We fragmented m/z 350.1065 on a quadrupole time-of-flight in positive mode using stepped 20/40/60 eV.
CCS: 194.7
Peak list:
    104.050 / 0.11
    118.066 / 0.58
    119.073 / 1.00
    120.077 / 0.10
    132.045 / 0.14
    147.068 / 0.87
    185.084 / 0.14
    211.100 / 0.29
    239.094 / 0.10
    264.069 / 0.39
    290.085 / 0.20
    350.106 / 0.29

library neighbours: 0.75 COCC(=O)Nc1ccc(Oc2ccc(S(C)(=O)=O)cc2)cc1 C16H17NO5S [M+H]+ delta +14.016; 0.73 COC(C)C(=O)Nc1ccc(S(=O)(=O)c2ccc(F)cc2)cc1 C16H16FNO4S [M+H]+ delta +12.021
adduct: [M+H]+
neutral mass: 349.0984
formula: C17H19NO5S
fragments: 290.085 C15H16NO3S+; 264.069 C13H14NO3S+; 147.068 C9H9NO+; 119.073 C8H9N+; 118.066 C8H8N+
smiles: COC(C)C(=O)Nc1ccc(Oc2ccc(S(C)(=O)=O)cc2)cc1
